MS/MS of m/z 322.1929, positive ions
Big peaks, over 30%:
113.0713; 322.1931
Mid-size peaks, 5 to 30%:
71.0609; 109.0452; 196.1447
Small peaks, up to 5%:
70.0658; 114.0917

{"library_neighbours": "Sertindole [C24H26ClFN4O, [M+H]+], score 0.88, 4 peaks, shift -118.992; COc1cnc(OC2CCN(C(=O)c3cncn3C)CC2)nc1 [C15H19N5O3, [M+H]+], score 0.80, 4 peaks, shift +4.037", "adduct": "[M+H]+", "formula": "C17H24FN3O2", "fragments": "196.1447 C10H18N3O+, 114.0917 C6H12NO+, 113.0713 C5H9N2O+, 109.0452 C7H6F+, 71.0609 C3H7N2+, 70.0658 C4H8N+", "groups": "tertiary amine; urea; benzene ring; piperidine; aryl fluoride", "smiles": "O=C1NCCN1CCN1CCCC(OCc2ccccc2F)C1", "instrument": "Bruker timsTOF Pro 2", "collision_energy": "20/40/60 eV combined", "ccs": "171.0"}
